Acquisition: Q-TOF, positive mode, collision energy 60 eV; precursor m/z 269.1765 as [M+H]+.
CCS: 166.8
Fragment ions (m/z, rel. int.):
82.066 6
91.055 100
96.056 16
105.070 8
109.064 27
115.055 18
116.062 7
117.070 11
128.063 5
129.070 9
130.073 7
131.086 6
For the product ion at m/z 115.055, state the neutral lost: C7H14N4. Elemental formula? C16H20N4. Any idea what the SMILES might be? C1C(c2ccccc2)CCCN1Cc1nccc(N)n1.
